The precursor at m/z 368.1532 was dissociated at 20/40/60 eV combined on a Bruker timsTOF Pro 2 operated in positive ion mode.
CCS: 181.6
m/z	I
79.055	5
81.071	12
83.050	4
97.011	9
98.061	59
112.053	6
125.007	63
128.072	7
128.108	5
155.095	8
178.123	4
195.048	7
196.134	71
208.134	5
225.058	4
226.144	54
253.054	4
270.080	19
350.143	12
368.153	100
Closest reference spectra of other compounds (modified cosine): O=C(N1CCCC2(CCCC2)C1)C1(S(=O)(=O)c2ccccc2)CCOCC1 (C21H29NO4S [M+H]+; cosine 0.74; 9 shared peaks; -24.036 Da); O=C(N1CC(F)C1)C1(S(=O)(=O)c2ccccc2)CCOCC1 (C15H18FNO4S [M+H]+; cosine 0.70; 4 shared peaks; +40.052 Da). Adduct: [M+H]+. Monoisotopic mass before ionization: 367.1453. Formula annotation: C18H25NO5S. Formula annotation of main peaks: 350.143 C18H24NO4S+; 270.080 C12H16NO4S+; 226.144 C12H20NO3+; 196.134 C11H18NO2+; 125.007 C6H5OS+; 98.061 C5H8NO+; 97.011 C5H5S+; 81.071 C6H9+. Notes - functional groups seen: amide, sulfone, alcohol, benzene ring. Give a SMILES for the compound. CC1(C)C(O)CC1NC(=O)C1(S(=O)(=O)c2ccccc2)CCOCC1. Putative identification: 4-(benzenesulfonyl)-N-(3-hydroxy-2,2-dimethylcyclobutyl)oxane-4-carboxamide.
